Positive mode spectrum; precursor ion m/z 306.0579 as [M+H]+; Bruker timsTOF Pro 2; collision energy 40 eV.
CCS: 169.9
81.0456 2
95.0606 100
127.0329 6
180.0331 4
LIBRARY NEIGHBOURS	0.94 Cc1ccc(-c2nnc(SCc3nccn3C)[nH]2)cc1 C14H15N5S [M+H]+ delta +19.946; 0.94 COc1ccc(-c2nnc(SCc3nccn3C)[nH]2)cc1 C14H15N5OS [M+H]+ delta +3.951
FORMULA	C13H12ClN5S
FRAGMENTS	180.0331 C6H6N5S+, 127.0329 C5H7N2S+, 95.0606 C5H7N2+
GROUPS	thioether; benzene ring; imidazole; aryl chloride
SMILES	Cn1ccnc1CSc1nnc(-c2ccc(Cl)cc2)[nH]1
NAME	3-(4-chlorophenyl)-5-{[(1-methyl-1H-imidazol-2-yl)methyl]sulfanyl}-4H-1,2,4-triazole
